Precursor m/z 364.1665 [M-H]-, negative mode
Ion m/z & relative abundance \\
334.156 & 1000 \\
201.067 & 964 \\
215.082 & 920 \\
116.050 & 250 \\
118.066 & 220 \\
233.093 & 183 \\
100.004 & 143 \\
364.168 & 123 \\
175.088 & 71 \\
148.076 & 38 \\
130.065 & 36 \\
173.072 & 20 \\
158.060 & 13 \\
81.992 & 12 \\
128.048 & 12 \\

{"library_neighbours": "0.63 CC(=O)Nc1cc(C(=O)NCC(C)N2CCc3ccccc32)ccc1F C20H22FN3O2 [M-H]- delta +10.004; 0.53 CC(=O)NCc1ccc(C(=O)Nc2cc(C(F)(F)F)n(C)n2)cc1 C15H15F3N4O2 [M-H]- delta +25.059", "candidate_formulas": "C21H23N3O3 (-0.5 ppm), C17H27F3NO2P (+1.7 ppm), C16H29FNO5P (-8.1 ppm), C17H27N5S2 (+8.2 ppm); 56 CHNOPSFCl formulas within 10 ppm", "formula": "C21H23N3O3", "neutral_losses": "CH2O (formaldehyde) to 334.156", "smiles": "O=C(NCC(=O)N1CC(CO)c2ccccc21)N1CCc2ccccc2C1", "instrument": "Bruker timsTOF Pro 2", "collision_energy": "stepped 20/40/60 eV", "ccs": "188.3"}
